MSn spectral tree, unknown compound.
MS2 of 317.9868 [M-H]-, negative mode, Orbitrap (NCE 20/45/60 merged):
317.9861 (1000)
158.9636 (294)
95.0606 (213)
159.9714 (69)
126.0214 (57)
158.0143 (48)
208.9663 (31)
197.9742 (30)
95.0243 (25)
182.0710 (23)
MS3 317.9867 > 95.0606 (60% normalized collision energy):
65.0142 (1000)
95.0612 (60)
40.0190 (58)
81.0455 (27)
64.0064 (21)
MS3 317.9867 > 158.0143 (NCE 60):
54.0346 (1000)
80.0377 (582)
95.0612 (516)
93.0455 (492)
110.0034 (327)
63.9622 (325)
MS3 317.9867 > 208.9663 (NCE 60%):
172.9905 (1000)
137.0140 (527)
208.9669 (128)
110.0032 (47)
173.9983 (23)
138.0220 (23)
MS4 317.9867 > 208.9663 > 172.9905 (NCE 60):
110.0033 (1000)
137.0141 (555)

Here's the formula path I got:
C11H10Cl2N3O2S- -(C6H3Cl2NO2S)-> C5H7N2-
Give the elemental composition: C11H11Cl2N3O2S
Output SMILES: Cc1nn(C)cc1S(=O)(=O)Nc1ccc(Cl)c(Cl)c1
Name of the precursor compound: N-(3,4-dichlorophenyl)-1,3-dimethyl-1H-pyrazole-4-sulfonamide
